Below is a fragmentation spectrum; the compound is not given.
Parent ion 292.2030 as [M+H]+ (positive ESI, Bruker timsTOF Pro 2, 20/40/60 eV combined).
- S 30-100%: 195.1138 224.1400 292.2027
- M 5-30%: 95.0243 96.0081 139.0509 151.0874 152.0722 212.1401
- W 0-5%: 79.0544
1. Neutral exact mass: 291.1947
2. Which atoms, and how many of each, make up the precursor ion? C16H26N3O2+
3. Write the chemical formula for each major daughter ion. 224.1400 C11H18N3O2+, 195.1138 C10H15N2O2+, 152.0722 C8H10NO2+
4. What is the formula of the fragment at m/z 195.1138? C10H15N2O2+
5. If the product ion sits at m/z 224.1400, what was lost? C5H8
6. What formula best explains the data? C16H25N3O2
7. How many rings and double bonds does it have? 6
8. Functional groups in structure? amide, secondary amine
9. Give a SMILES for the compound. CC(C)(C)c1nc(C(=O)N2CCNCCC23CCC3)co1
